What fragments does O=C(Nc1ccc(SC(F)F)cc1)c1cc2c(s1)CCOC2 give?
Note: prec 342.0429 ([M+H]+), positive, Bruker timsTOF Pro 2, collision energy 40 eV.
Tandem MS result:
above 30% of base peak	167.017 [C8H7O2S+], 137.006 [C7H5OS+]
5-30%	109.011, 174.019 [C7H6F2NS+]
below 5%	111.027, 124.022
CCS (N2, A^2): 179.5
